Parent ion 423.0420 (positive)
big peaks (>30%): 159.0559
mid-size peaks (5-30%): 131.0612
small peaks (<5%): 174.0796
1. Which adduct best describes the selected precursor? [M+H]+
2. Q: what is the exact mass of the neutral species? 422.0339
3. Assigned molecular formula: C18H15ClN2O6S
4. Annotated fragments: 174.0796 C10H10N2O+; 159.0559 C9H7N2O+; 131.0612 C8H7N2+
5. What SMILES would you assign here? COc1ccc(NS(=O)(=O)c2ccc(OCC(=O)O)c(Cl)c2)c2ncccc12
6. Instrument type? Bruker timsTOF Pro 2
7. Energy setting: 60 eV
8. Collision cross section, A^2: 188.7
